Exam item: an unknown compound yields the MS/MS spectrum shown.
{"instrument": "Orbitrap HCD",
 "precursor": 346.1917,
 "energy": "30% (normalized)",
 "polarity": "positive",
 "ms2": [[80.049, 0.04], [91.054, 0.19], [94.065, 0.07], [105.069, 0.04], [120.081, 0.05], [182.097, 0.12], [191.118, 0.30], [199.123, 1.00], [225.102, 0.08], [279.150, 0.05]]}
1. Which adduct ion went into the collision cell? [M+H]+
2. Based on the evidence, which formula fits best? C22H23N3O
3. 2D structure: Cc1ccc(NC(=O)N2CCn3cccc3C2c2ccccc2)cc1C
